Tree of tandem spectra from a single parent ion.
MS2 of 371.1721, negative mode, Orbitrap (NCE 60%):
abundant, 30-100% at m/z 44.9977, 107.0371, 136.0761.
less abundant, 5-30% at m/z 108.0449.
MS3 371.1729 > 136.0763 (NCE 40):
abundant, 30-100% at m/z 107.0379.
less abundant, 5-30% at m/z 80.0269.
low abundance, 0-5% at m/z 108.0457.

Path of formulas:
C19H23N4O4- -(C11H13N3O3)-> C8H10NO-
{"adduct": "[M+HCOO]-", "formula": "C18H22N4O2", "smiles": "CCOc1cccc(NC(=O)NC2CCN(c3ccccn3)C2)c1"}
